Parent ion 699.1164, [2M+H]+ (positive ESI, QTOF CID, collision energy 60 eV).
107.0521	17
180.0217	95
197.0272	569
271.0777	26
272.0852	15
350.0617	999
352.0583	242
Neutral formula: C17H16ClNO3S
Any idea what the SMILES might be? Cc1ccc(S(C)(=O)=O)cc1C(=O)N1Cc2cccc(Cl)c2C1
